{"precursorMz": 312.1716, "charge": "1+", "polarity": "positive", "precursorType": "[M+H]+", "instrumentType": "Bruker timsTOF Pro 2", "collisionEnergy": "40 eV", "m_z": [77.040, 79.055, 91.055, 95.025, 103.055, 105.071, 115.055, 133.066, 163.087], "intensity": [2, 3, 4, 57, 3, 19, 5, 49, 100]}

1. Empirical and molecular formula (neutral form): C18H21N3O2
2. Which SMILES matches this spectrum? O=C(NC1c2ccccc2CC1O)c1ccn(C2CCCC2)n1
